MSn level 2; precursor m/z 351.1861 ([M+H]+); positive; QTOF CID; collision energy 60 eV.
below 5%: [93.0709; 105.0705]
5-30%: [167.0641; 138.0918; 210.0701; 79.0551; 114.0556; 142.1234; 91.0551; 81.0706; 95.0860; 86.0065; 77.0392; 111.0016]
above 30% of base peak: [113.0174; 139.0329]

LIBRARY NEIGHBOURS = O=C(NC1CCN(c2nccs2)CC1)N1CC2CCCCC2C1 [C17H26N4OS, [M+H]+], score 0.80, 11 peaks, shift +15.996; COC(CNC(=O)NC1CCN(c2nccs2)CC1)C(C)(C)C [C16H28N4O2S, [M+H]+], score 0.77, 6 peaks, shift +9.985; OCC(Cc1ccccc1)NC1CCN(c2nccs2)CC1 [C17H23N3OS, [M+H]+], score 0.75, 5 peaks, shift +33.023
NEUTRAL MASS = 350.1776
FORMULA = C17H26N4O2S
SMILES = O=C(NC1CCN(c2nccs2)CC1)N1CCC2(CCCOC2)C1
